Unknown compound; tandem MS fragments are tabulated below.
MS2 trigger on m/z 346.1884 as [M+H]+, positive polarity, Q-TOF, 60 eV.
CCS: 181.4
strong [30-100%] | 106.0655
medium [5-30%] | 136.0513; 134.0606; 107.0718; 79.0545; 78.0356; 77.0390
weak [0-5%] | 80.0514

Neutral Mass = 345.1801
Precursor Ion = C17H24N5O3+
Fragments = 136.0513 C6H6N3O+, 134.0606 C8H8NO+, 106.0655 C7H8N+, 80.0514 C5H6N+, 78.0356 C5H4N+, 77.0390 C6H5+
Formula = C17H23N5O3
Smiles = N1(C(=O)c2cncc(CC)c2)CC(OC)CC1c1n[nH]c(=O)n1CC
